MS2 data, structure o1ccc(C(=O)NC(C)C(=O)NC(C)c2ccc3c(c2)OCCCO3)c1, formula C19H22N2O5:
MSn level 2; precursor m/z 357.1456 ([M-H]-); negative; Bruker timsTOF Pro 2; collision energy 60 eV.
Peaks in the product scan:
**Big peaks [over 30%]** 109.0766; 80.0375; 108.0216; 67.0190; 149.0622; 158.0613
**Mid-size peaks [5 to 30%]** 133.0520; 94.0297; 110.0270; 149.0664; 133.0663; 119.0524; 93.0348; 118.0431; 202.0499; 202.0721; 106.0410; 108.0441; 105.0344; 136.0418
CCS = 193.0
